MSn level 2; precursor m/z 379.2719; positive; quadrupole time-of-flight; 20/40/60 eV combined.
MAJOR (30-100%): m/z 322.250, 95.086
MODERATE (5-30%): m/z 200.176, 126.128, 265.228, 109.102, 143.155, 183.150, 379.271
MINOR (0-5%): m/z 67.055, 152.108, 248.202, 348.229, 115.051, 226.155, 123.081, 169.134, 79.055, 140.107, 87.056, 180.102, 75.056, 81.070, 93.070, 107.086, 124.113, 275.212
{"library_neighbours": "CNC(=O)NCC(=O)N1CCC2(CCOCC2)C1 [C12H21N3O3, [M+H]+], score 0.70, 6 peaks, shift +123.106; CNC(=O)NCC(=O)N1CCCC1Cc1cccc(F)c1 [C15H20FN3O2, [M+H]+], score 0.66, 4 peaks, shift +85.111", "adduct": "[M+H]+", "neutral_mass": "378.2631", "formula": "C20H34N4O3", "groups": "amide, urea", "smiles": "CNC(=O)NCC(=O)NCC1CCC(CNC(=O)C2CCC3CC3C2)CC1"}
